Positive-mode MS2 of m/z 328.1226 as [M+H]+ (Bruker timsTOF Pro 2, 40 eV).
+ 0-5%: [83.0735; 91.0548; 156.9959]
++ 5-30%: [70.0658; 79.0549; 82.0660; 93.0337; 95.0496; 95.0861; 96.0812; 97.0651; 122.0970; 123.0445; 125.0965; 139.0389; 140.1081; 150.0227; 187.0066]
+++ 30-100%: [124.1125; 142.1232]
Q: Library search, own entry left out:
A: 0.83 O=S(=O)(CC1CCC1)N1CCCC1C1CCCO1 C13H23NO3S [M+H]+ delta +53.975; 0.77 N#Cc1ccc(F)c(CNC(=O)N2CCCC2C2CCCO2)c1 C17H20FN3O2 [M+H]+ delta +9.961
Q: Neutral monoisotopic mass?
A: 327.1140
Q: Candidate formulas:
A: C14H19FN3O3P (+1.6 ppm), C11H21NO10 (-3.7 ppm), C15H21NO5S (+3.9 ppm), C14H22N3O2PS (-5.2 ppm); 45 CHNOPSFCl formulas within 10 ppm
Q: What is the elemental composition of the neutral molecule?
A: C15H21NO5S
Q: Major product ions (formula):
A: 187.0066 C7H7O4S+; 142.1232 C8H16NO+; 125.0965 C8H13O+; 124.1125 C8H14N+; 96.0812 C6H10N+; 93.0337 C6H5O+; 79.0549 C6H7+; 70.0658 C4H8N+
Q: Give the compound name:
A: 3-methoxy-2-{[2-(oxolan-2-yl)pyrrolidin-1-yl]sulfonyl}phenol
Q: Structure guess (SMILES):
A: COc1cccc(O)c1S(=O)(=O)N1CCCC1C1CCCO1
